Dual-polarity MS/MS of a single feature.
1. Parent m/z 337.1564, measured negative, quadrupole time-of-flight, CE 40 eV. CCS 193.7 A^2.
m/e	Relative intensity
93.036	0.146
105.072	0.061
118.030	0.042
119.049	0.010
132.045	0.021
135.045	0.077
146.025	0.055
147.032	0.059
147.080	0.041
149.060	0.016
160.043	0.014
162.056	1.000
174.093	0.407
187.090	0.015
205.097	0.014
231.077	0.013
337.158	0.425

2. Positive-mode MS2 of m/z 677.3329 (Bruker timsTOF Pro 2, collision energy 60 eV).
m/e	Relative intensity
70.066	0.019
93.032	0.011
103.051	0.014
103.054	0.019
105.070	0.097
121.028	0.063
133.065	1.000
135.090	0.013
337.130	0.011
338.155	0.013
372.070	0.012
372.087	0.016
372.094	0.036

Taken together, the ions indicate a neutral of 338.1637 from 337.1564 as [M-H]-; 338.1628 from 677.3329 as [2M+H]+.
Predicted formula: C20H22N2O3. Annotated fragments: from the [M-H]- precursor, 174.093 C11H12NO-, 162.056 C9H8NO2-, 135.045 C8H7O2-, 105.072 C8H9-, 93.036 C6H5O-. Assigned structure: Cc1cccc(C(=O)N2CCN(C(=O)c3cccc(O)c3)CC2)c1C.
